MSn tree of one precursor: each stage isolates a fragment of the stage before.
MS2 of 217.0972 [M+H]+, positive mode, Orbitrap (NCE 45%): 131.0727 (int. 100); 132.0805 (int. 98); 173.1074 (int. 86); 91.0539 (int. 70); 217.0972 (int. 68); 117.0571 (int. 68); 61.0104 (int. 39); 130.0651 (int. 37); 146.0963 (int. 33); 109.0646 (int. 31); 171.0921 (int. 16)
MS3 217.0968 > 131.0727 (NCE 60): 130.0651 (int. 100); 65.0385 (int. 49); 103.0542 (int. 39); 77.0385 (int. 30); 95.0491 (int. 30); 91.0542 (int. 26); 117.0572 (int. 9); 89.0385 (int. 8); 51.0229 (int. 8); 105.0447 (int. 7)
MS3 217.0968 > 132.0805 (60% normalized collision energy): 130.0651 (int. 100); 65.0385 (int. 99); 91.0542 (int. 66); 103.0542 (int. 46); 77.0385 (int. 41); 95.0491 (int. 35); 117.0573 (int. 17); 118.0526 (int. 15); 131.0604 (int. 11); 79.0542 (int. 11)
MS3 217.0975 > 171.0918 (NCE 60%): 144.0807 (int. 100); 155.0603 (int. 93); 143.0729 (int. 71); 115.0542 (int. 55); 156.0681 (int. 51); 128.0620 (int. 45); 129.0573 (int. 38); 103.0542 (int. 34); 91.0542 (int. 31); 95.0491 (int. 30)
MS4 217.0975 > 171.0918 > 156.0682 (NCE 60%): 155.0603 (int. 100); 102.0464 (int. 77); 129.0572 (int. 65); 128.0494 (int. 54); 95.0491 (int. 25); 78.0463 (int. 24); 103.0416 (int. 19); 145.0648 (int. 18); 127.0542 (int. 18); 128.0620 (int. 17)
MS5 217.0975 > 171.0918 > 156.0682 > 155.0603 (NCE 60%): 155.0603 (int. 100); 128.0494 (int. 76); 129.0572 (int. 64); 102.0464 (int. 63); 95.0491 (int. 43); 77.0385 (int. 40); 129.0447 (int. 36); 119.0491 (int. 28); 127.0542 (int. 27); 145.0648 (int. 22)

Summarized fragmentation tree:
C12H13N2O2+ -(CH2O2)-> C11H11N2+ -(CH3)-> C10H8N2+ -(H)-> C10H7N2+
Neutral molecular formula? C12H12N2O2
Which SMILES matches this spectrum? Cn1nc(C2CC2C(=O)O)c2ccccc21
